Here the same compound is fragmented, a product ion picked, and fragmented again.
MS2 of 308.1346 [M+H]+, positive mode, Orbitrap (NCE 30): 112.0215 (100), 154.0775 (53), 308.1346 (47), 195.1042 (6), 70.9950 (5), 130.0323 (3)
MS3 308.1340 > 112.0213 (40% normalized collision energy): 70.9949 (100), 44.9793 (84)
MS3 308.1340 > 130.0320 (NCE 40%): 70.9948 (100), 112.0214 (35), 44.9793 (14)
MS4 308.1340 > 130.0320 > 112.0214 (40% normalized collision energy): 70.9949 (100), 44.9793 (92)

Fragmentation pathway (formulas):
C14H19FN5S+ -(C9H13FN4)-> C5H6NS+
formula	C14H18FN5S
smiles	Cc1nc(CN2CCN(c3ncnc(C)c3F)CC2)cs1
